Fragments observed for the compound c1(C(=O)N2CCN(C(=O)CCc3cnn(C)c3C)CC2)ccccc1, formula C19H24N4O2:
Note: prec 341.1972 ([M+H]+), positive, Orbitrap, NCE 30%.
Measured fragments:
105.0339 | 100 = C7H5O+; 109.0763 | 36 = C6H9N2+; 151.0873 | 37 = C8H11N2O+; 191.1186 | 63 = C11H15N2O+; 341.1992 | 23 = C19H25N4O2+
